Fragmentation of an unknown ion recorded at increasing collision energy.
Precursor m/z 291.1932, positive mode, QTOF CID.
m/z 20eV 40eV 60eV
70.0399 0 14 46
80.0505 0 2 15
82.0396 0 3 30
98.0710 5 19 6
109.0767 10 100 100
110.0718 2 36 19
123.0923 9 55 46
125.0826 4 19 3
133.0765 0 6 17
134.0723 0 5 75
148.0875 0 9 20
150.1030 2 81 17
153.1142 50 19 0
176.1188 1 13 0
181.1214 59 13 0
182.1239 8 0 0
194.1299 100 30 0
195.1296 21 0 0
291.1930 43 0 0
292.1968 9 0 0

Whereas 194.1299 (C10H16N3O+) is the most intense fragment under gentle conditions, 109.0767 (C6H9N2+) prevails under harsh ones.
Which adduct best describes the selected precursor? [M+H]+. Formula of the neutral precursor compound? C14H22N6O. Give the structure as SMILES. CCn1ncnc1CN1CCOCC1c1c(C)n[nH]c1C. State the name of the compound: 3-(3,5-dimethyl-1H-pyrazol-4-yl)-4-[(1-ethyl-1H-1,2,4-triazol-5-yl)methyl]morpholine.
